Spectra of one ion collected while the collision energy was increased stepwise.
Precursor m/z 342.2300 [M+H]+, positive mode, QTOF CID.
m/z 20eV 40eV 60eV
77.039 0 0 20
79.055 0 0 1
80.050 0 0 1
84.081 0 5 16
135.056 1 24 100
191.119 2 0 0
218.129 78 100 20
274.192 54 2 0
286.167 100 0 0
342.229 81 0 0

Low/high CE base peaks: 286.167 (C15H20N5O+) / 135.056 (C7H7N2O+).
{"fragments": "286.167 C15H20N5O+, 274.192 C16H24N3O+, 218.129 C12H16N3O+, 135.056 C7H7N2O+, 84.081 C5H10N+", "formula": "C19H27N5O", "smiles": "CC(C)(C)n1nc(C2CC2)cc1C(=O)N1CCCC1Cn1cccn1", "name": "1-tert-butyl-3-cyclopropyl-5-{2-[(1H-pyrazol-1-yl)methyl]pyrrolidine-1-carbonyl}-1H-pyrazole"}
